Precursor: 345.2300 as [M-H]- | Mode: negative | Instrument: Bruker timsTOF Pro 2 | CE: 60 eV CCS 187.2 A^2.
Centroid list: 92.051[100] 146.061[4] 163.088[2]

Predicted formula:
C19H30N4O2
Note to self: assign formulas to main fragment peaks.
146.061 C9H8NO-; 92.051 C6H6N-
Identify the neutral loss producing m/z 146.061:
C10H21N3O
What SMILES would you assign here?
CC(C)CN1CCC(CNC(=O)NCCC(=O)Nc2ccccc2)C1
